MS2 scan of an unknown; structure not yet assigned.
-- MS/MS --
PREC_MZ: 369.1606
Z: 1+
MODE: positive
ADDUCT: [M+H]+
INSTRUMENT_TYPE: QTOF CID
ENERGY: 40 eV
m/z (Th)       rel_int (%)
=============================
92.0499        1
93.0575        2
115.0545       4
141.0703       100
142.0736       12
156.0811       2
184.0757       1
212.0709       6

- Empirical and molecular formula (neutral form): C24H20N2O2
- Give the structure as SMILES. O=C(NCc1ccc2ccccc2c1)c1cccc(OCc2cccnc2)c1
- Molecule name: N-[(naphthalen-2-yl)methyl]-3-[(pyridin-3-yl)methoxy]benzamide
